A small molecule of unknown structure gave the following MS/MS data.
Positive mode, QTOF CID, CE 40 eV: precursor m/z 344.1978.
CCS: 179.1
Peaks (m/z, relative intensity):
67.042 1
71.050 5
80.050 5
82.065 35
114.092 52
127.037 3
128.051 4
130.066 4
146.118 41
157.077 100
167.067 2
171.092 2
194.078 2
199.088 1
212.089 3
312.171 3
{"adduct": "[M+H]+", "formula": "C19H25N3O3", "smiles": "COC1CC(COC)N(C(=O)CCc2cnn(-c3ccccc3)c2)C1", "name": "1-[(2S,4R)-4-methoxy-2-(methoxymethyl)pyrrolidin-1-yl]-3-(1-phenyl-1H-pyrazol-4-yl)propan-1-one"}
